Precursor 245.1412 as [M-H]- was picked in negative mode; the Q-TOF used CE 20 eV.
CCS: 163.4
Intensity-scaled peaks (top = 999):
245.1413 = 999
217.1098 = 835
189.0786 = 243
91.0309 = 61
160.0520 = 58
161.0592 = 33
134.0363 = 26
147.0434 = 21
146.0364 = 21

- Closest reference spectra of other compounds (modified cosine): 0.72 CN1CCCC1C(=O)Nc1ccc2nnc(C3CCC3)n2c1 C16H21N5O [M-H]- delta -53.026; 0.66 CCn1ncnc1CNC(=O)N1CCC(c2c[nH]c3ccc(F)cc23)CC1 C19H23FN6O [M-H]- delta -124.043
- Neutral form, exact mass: 246.1481
- So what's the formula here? C13H18N4O
- Total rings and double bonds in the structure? 7
- List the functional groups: amide; tertiary amine; nitrile
- SMILES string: CCN(CCNC(=O)c1cc(C#N)c[nH]1)C1CC1
